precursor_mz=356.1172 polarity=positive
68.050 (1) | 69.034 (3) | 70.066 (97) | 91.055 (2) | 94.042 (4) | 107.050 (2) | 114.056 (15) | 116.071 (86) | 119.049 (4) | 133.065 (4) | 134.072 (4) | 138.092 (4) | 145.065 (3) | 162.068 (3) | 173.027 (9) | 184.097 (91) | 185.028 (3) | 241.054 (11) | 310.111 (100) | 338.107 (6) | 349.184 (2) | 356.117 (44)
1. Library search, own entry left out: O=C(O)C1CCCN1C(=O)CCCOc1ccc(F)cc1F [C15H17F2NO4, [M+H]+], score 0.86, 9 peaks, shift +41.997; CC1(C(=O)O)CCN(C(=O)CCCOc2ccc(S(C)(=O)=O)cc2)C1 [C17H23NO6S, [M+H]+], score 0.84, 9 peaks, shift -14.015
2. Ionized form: [M+H]+
3. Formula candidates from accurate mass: C16H21NO6S (+2.7 ppm), C12H15ClFN9O (+7.6 ppm), C8H20ClF2N5O6 (+8.2 ppm), C19H15F2N3O2 (-9.3 ppm); 83 CHNOPSFCl formulas within 10 ppm
4. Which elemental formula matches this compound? C16H21NO6S
5. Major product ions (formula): 338.107 C16H20NO5S+, 310.111 C15H20NO4S+, 241.054 C11H13O4S+, 184.097 C9H14NO3+, 173.027 C7H9O3S+, 116.071 C5H10NO2+, 114.056 C5H8NO2+, 70.066 C4H8N+
6. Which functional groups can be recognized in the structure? carboxylic acid, amide, sulfone, benzene ring, pyrrolidine
7. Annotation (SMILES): CS(=O)(=O)c1ccc(OCCCC(=O)N2CCCC2C(=O)O)cc1
8. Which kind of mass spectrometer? Bruker timsTOF Pro 2
9. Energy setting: stepped 20/40/60 eV
10. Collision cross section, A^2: 169.0
